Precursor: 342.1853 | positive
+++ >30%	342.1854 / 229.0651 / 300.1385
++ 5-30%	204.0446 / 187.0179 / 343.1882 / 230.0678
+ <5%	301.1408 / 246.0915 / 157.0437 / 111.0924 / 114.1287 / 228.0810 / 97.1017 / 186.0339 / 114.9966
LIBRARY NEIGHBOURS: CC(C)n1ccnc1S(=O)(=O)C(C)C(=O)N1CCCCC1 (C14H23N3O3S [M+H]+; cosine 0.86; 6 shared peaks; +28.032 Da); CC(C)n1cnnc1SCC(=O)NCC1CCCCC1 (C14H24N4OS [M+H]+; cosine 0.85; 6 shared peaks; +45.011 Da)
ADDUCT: [M+H]+
FORMULA: C16H27N3O3S
FRAGMENTS: 300.1385 C13H22N3O3S+, 246.0915 C9H16N3O3S+, 229.0651 C9H13N2O3S+, 157.0437 C6H9N2OS+, 111.0924 C6H11N2+
NAME: N-(2-methylcyclohexyl)-2-{[1-(propan-2-yl)-1H-imidazol-2-yl]sulfonyl}propanamide
SMILES: C1CCCC(NC(=O)C(C)S(=O)(=O)c2nccn2C(C)C)C1C
INSTRUMENT: Bruker timsTOF Pro 2
COLLISION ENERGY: 20 eV
CCS: 182.0
